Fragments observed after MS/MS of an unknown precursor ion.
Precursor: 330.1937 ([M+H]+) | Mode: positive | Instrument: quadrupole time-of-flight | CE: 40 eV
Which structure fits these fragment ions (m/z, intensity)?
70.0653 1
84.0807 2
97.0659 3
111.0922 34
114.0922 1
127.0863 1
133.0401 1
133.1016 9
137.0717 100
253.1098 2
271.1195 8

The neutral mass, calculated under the [M+H]+ assumption, is 330.1937 - 1.0073 = 329.1864 Da.
Elemental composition C17H23N5O2 (+3.8 ppm, RDBE 9), picked from 25 formulas within 10 ppm.
Taking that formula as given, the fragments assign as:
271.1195 C14H15N4O2+, loss of C3H9N
137.0717 C7H9N2O+, loss of C10H15N3O
111.0922 C6H11N2+, loss of C11H13N3O2
It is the C17H23N5O2 compound drawn as c1(C)nn(C)c(C)c1C(=O)Nc1cccc(NC(=O)NC(C)C)c1.
